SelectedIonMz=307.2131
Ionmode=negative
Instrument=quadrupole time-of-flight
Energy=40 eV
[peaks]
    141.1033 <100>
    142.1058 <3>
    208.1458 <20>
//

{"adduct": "[M-H]-", "formula": "C16H28N4O2", "precursor_ion": "C16H27N4O2-", "groups": "amide; nitrile; urea; piperidine", "smiles": "CC(C)CNC(=O)N1CCCC(CC(=O)NCC(C)C#N)C1", "name": "3-{[(2-cyano-2-methylethyl)carbamoyl]methyl}-N-(2-methylpropyl)piperidine-1-carboxamide"}
